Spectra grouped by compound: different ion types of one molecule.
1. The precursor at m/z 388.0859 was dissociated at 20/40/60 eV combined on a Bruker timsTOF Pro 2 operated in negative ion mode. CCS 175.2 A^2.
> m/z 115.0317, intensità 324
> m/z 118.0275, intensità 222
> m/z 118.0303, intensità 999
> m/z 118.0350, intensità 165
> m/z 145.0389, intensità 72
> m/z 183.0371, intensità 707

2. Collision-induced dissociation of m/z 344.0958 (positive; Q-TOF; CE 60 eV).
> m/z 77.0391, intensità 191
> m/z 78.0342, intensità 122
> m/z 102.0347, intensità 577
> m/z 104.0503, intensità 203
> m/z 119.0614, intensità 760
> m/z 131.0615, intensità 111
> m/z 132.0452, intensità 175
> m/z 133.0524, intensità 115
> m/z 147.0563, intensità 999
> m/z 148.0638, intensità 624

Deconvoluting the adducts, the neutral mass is 343.0877 from 388.0859 as [M+HCOO]-; 343.0885 from 344.0958 as [M+H]+.
{"formula": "C16H11F2N5O2", "fragments": "from the [M+HCOO]- precursor, 118.0303 C7H4NO-", "smiles": "c1cc(OC(F)F)ccc1-n1nnnc1COc1ccccc1C#N", "name": "2-({1-[4-(difluoromethoxy)phenyl]-1H-1,2,3,4-tetrazol-5-yl}methoxy)benzonitrile"}
